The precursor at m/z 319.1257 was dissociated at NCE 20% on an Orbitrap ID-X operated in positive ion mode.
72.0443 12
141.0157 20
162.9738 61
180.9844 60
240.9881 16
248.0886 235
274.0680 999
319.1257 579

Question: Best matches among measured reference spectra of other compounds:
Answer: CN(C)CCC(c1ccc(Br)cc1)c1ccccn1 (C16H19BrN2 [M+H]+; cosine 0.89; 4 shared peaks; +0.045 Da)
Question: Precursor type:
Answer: [M+H]+
Question: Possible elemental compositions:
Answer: C9H18ClF3N6O (+0.5 ppm), C19H20ClFO (-0.8 ppm), C17H16F2N2O2 (+1.4 ppm); 29 CHNOPSFCl formulas within 5 ppm
Question: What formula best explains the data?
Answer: C17H16F2N2O2
Question: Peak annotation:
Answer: 274.0680 C15H10F2NO2+, 248.0886 C14H12F2NO+
Question: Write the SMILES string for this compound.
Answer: CCNC(=O)c1ccc(C)c(NC(=O)c2cccc(F)c2F)c1
